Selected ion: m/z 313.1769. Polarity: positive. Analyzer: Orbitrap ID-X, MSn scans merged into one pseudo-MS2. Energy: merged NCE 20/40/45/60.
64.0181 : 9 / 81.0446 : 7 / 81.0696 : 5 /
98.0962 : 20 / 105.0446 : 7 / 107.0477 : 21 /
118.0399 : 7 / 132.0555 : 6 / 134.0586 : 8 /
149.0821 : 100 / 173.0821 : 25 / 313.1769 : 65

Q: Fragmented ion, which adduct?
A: [M+H]+
Q: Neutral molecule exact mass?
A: 312.1699
Q: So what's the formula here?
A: C16H20N6O
Q: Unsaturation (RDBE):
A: 10
Q: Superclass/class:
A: Organoheterocyclic compounds > Piperidines > N-acylpiperidines
Q: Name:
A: Tofacitinib
Q: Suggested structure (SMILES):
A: CC1CCN(C(=O)CC#N)CC1N(C)c1ncnc2[nH]ccc12
